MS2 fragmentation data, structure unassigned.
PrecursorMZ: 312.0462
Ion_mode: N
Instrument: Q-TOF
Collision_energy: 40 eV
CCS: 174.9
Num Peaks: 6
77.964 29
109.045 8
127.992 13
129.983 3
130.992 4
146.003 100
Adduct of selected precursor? [M-H]-. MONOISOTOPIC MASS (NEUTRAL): 313.0533. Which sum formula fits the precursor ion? C12H11FN3O4S-. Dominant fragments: 146.003 C3H4N3O2S-, 130.992 C3H3N2O2S-, 129.983 C3H2N2O2S-, 127.992 C3H2N3OS-, 109.045 C7H6F-, 77.964 NO2S-. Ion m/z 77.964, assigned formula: NO2S-. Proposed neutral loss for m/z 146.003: C9H7FO2. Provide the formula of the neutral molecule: C12H12FN3O4S. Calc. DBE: 8. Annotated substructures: carboxylic acid, sulfonamide, benzene ring, pyrazole, aryl fluoride. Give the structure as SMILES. O=C(O)c1cn[nH]c1S(=O)(=O)NCCc1ccccc1F.
